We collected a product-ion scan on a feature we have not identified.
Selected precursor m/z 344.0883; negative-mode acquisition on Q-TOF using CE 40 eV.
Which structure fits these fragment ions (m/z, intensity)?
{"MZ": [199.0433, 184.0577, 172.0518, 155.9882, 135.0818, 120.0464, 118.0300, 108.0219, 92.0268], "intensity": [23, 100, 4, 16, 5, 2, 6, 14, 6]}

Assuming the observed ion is [M-H]-, M is 344.0883 + 1.0073 = 345.0956 Da.
formula_candidates=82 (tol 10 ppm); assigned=C14H17F2N3O3S; error=-0.8 ppm; rdbe=7
Given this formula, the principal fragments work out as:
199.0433 C9H11O3S-, loss of C5H5F2N3
135.0818 C9H11O-, loss of C5H5F2N3O2S
Fragment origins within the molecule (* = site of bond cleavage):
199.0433 *S(=O)(=O)c1ccc(OC(C)C)cc1
135.0818 *c1ccc(OC(C)C)cc1
The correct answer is N-[1-(2,2-difluoroethyl)-1H-pyrazol-4-yl]-4-(propan-2-yloxy)benzene-1-sulfonamide, C14H17F2N3O3S, SMILES CC(C)Oc1ccc(S(=O)(=O)Nc2cnn(CC(F)F)c2)cc1.
